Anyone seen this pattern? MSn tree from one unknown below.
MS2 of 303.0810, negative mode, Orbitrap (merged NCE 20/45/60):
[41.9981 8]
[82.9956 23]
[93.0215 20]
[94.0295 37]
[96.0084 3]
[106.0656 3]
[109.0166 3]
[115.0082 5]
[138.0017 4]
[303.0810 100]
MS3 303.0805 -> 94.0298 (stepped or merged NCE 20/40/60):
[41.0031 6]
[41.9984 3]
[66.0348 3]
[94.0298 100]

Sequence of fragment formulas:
C15H15N2O3S- -(C10H11NO2S)-> C5H4NO-
In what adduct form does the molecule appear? [M-H]-. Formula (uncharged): C15H16N2O3S. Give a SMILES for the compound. O=C(NCc1cccs1)c1ccnc(OC2CCOC2)c1.
